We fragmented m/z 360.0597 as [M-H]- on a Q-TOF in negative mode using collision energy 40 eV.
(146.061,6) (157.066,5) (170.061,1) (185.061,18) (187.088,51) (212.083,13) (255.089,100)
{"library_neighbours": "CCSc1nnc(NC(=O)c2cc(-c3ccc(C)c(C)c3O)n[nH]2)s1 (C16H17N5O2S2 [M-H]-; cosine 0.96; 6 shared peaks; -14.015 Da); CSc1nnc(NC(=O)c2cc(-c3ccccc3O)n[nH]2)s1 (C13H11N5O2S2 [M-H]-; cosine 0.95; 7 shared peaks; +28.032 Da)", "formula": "C15H15N5O2S2", "fragments": "212.083 C12H10N3O-, 187.088 C11H11N2O-", "smiles": "CSc1nnc(NC(=O)c2cc(-c3cc(C)cc(C)c3O)n[nH]2)s1"}
